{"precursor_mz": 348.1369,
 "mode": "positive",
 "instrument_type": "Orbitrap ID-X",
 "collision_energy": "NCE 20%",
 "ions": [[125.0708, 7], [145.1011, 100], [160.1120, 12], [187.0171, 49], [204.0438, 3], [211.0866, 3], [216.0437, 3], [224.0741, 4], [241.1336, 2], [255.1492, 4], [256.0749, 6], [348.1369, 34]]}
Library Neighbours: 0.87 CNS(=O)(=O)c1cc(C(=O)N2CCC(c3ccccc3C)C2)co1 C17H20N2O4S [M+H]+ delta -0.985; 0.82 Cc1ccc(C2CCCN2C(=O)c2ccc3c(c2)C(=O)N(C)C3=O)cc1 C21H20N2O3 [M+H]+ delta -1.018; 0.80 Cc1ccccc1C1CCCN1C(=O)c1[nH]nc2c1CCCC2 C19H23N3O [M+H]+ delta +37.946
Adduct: [M+H]+
Neutral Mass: 347.1304
Candidate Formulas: C17H21N3O3S (-2.1 ppm), C11H20F3N3O6 (-2.3 ppm), C10H27ClN5O2PS (-4.4 ppm); 39 CHNOPSFCl formulas within 5 ppm
Formula: C17H21N3O3S
Rdbe: 9
Smiles: Cc1cccc(C2CCCN2S(=O)(=O)c2cnn3c2OCCC3)c1
